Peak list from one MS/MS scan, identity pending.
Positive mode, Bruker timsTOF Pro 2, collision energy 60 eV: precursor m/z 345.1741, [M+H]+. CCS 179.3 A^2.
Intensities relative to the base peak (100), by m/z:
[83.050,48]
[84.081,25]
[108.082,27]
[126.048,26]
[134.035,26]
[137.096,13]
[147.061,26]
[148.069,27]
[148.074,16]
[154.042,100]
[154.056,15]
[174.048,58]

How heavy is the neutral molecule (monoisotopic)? 344.1660. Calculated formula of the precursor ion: C15H23F2N4O3+. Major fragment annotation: 174.048 C6H6F2N3O+; 148.074 C9H10NO+; 148.069 C5H8F2N3+; 137.096 C9H13O+; 134.035 C6H4N3O+; 84.081 C5H10N+; 83.050 C5H7O+. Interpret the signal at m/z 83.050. C5H7O+. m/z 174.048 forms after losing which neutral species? C9H17NO2. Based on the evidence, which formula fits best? C15H22F2N4O3. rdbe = 6. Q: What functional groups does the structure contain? urea; morpholine; pyrazole. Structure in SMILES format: N(C(=O)N1CC(C)(C)OC2(CCOC2)C1)c1ccn(CC(F)F)n1.
